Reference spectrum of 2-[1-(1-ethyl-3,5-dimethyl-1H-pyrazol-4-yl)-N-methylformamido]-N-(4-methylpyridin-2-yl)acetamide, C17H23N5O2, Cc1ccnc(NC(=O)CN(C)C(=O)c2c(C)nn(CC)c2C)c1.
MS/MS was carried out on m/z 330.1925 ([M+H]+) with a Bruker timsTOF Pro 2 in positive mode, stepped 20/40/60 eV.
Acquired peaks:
151.0874 100 C8H11N2O+
123.0561 61 C6H7N2O+
222.1246 25 C11H16N3O2+
